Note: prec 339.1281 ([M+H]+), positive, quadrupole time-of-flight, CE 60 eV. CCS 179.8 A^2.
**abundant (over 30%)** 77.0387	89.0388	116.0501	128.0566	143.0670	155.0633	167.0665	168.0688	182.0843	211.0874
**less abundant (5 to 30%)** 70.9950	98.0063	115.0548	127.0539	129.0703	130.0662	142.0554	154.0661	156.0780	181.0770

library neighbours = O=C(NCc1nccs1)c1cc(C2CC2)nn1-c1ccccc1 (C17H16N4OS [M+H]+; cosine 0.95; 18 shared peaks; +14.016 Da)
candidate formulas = C18H18N4OS (+2.0 ppm), C7H21ClF2N8OS (-2.2 ppm), C11H21F3O8 (+5.8 ppm), C12H22F4O4S (+9.8 ppm); 69 CHNOPSFCl formulas within 10 ppm
formula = C18H18N4OS
smiles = CN(Cc1cscn1)C(=O)c1cc(C2CC2)nn1-c1ccccc1
name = 3-cyclopropyl-N-methyl-1-phenyl-N-[(1,3-thiazol-4-yl)methyl]-1H-pyrazole-5-carboxamide
